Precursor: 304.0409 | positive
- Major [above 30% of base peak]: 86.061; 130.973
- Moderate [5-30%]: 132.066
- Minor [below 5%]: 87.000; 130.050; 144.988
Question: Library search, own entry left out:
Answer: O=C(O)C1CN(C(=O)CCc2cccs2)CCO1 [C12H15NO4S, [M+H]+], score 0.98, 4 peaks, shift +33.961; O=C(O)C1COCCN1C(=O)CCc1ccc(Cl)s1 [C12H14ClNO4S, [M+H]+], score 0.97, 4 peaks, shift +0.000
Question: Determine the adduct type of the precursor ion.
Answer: [M+H]+
Question: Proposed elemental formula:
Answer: C12H14ClNO4S
Question: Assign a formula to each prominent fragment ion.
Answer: 132.066 C5H10NO3+; 130.973 C5H4ClS+; 86.061 C4H8NO+
Question: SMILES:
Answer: O=C(O)C1CN(C(=O)CCc2ccc(Cl)s2)CCO1
Question: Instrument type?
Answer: Bruker timsTOF Pro 2
Question: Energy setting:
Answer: 40 eV
Question: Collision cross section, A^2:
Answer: 159.7
